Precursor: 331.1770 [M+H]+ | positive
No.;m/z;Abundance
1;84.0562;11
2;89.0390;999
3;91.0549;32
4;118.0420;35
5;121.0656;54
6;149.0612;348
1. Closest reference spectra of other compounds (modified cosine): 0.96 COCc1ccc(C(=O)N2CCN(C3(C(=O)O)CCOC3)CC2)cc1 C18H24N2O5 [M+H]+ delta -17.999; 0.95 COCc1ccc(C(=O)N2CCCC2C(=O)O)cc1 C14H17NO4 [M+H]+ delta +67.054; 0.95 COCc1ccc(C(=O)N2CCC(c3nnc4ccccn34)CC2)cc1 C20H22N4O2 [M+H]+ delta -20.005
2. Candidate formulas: C9H24ClFN8O2 (+0.7 ppm), C17H22N4O3 (+1.6 ppm), C12H22F4N4O2 (+5.6 ppm); 39 CHNOPSFCl formulas within 10 ppm
3. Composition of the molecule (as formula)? C17H22N4O3
4. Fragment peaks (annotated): 149.0612 C9H9O2+; 121.0656 C8H9O+; 91.0549 C7H7+; 89.0390 C7H5+
5. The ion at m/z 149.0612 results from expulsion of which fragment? C8H14N4O
6. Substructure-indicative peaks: 91.0549 = benzyl/tropylium
7. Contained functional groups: amide, methoxy, benzene ring, pyrrolidine
8. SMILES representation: COCc1ccc(C(=O)N2CC(OC)CC2c2nncn2C)cc1
9. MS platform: Bruker timsTOF Pro 2
10. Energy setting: 60 eV
11. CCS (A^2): 184.3
